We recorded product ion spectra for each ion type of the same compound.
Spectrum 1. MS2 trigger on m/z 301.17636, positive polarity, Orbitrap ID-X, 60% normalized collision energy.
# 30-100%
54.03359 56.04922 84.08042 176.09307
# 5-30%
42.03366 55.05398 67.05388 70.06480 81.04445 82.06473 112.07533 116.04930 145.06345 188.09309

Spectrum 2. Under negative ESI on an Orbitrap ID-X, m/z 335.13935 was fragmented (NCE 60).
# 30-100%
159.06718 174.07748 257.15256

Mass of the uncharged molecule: 300.1691 from 301.17636 as [M+H]+; 300.1699 from 335.13935 as [M+Cl]-.
1. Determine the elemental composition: C15H20N6O
2. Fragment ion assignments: from the [M+Cl]- precursor, 257.15256 C13H17N6-; 159.06718 C8H7N4-
3. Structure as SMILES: CC(=O)N1CCC(Nc2ccc3nnc(C4CC4)n3n2)CC1
